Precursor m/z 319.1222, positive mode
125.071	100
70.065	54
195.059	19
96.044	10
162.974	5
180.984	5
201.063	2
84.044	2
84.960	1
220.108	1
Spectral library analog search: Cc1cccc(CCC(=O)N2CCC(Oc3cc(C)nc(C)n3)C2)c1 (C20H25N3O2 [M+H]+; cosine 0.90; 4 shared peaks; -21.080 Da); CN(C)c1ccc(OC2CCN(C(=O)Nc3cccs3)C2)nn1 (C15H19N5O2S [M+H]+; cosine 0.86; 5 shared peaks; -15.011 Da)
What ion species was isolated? [M+H]+
What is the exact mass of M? 318.1150
Determine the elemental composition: C15H18N4O2S
What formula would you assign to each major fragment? 195.059 C9H11N2OS+; 125.071 C6H9N2O+; 96.044 C5H6NO+; 70.065 C4H8N+
IHD? 9
What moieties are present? urea; pyrrolidine; thiophene; pyrimidine
Proposed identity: 3-[(2,6-dimethylpyrimidin-4-yl)oxy]-N-(thiophen-2-yl)pyrrolidine-1-carboxamide
Molecular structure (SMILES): Cc1cc(OC2CCN(C(=O)Nc3cccs3)C2)nc(C)n1
Instrument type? Orbitrap ID-X
Collision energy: NCE 30
